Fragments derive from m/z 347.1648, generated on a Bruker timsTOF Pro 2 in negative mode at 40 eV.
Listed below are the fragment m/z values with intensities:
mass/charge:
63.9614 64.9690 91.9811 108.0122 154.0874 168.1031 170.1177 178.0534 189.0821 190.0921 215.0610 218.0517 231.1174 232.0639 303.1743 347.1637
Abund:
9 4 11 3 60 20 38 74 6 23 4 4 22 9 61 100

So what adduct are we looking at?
[M-H]-
Calc. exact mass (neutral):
348.1719
Determine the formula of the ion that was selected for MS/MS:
C15H27N2O5S-
Label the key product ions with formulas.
303.1743 C14H27N2O3S-; 190.0921 C8H16NO2S-; 178.0534 C6H12NO3S-; 170.1177 C9H16NO2-; 154.0874 C8H12NO2-
Annotate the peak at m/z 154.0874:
C8H12NO2-
What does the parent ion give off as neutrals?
CO2 (carbon dioxide) to 303.1743
State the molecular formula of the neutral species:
C15H28N2O5S
Calc. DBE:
3
Substructure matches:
carboxylic acid; sulfonamide; piperidine; morpholine
Elucidated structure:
CC1(C)CN(S(=O)(=O)N2CCCC(C(C)(C)C(=O)O)C2)CCO1
